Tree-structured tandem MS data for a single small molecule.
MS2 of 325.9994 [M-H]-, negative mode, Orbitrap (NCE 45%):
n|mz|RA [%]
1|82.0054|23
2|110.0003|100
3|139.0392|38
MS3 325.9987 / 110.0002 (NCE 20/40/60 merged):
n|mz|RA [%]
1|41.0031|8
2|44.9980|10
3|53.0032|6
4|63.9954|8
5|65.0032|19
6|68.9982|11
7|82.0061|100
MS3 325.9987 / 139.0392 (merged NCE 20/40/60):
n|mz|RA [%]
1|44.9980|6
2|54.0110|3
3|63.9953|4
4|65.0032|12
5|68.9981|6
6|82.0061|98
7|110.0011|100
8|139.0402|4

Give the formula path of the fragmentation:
C14H10Cl2NO4-, minus C9H8Cl2NO gives C5H2O3-
C14H10Cl2NO4-, minus C7H3Cl2NO gives C7H7O3-
Formula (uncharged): C14H11Cl2NO4. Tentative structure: CCOc1coc(C(=O)Nc2ccc(Cl)c(Cl)c2)cc1=O.
